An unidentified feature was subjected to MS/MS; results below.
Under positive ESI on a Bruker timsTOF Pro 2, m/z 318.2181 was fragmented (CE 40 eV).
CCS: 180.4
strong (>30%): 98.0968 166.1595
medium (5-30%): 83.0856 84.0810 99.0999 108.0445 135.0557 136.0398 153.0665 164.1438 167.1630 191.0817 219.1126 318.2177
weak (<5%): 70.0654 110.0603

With [M+H]+ as the ion type, we get M = 318.2181 - 1.0073 = 317.2108.
Exam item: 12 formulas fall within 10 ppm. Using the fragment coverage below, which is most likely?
C18H27N3O2 +1.6 ppm, 93%
C13H28ClN7 +4.3 ppm, 84%
C11H24FN9O +6.4 ppm, 80%
Record: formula C18H27N3O2; mass accuracy +1.6 ppm; RDBE 7; chosen by fragment support.
Candidate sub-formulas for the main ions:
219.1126 C12H15N2O2+, loss of C6H13N
191.0817 C10H11N2O2+, loss of C8H17N
166.1595 C11H20N+, loss of C7H8N2O2
153.0665 C7H9N2O2+, loss of C11H19N
135.0557 C7H7N2O+, loss of C11H21NO
108.0445 C6H6NO+, loss of C12H22N2O
98.0968 C6H12N+, loss of C12H16N2O2
84.0810 C5H10N+, loss of C13H18N2O2; tetrahydropyridinium (piperidine type)
83.0856 C6H11+, loss of C12H17N3O2
For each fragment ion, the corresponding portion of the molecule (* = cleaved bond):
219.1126 *CCC(CC*)NC(=O)c1cc(OC)ccn1
166.1595 *C1CCN(CC2CCCC2)CC1
153.0665 *NC(=O)c1cc(OC)ccn1
108.0445 *c1cc(OC)ccn1
Record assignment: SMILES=N1(CC2CCCC2)CCC(NC(=O)c2cc(OC)ccn2)CC1; formula=C18H27N3O2
